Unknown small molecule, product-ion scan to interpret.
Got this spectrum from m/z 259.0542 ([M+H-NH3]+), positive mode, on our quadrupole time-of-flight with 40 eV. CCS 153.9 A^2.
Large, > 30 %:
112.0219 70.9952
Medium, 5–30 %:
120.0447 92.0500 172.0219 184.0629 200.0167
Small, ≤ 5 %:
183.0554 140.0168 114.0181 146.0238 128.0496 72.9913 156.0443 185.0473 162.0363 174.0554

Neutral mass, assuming [M+H-NH3]+: 259.0542 + 16.0193 = 275.0735 Da.
My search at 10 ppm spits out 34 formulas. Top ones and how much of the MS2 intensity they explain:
C10H14FN3O3S -1.9 ppm, 84%
C13H13N3O2S +2.3 ppm, 96%
C8H14ClN7S +5.4 ppm, 83%
Taking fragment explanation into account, C13H13N3O2S ranks highest (+2.3 ppm; RDBE 9).
Fragment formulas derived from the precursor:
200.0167 C11H6NOS+, loss of C2H5NO
140.0168 C6H6NOS+, loss of C7H5NO
120.0447 C7H6NO+, loss of C6H5NOS
112.0219 C5H6NS+, loss of C8H5NO2
92.0500 C6H6N+, loss of C7H5NO2S
Q: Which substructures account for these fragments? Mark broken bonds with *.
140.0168 *C(=O)Cc1csc(C)n1
120.0447 *c1ccccc1C(N)=O
112.0219 *Cc1csc(C)n1
92.0500 *Nc1ccccc1*
Best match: Cc1nc(CC(=O)Nc2ccccc2C(N)=O)cs1 [C13H13N3O2S]
Alternative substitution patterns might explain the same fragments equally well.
